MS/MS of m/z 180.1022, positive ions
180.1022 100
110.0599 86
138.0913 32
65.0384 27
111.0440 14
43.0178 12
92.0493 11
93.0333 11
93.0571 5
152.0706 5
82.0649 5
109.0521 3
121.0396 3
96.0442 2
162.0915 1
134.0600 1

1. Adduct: [M+H]+
2. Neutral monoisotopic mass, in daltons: 179.0946
3. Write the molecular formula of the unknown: C10H13NO2
4. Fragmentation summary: 152.0706 C8H10NO2+; 138.0913 C8H12NO+; 110.0599 C6H8NO+; 93.0571 C6H7N+; 93.0333 C6H5O+; 92.0493 C6H6N+; 65.0384 C5H5+; 43.0178 C2H3O+
5. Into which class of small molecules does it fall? Benzene and substituted derivatives / Anilides
6. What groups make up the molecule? amide, benzene ring
7. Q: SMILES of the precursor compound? CCOc1ccc(NC(C)=O)cc1
8. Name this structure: phenacetin
9. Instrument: Orbitrap ID-X
10. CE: NCE 20/30/45/60 merged
